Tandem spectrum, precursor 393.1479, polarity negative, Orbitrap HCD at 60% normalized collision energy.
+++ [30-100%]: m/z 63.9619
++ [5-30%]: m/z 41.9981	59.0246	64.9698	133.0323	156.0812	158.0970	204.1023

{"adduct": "[M-H]-", "candidate_formulas": "C21H27ClO5 (+1.2 ppm), C19H26N2O5S (-2.7 ppm), C18H32FO2PS2 (-3.5 ppm); 69 CHNOPSFCl formulas within 5 ppm", "formula": "C19H26N2O5S", "fragments": "204.1023 C12H14NO2-; 158.0970 C11H12N-; 156.0812 C11H10N-; 133.0323 C5H9O2S-; 64.9698 HO2S-; 63.9619 O2S-; 59.0246 CH3N2O-; 41.9981 CNO-", "smiles": "O=C(O)c1ccccc1C1CCN(C(=O)NCC2CCCCS2(=O)=O)CC1"}
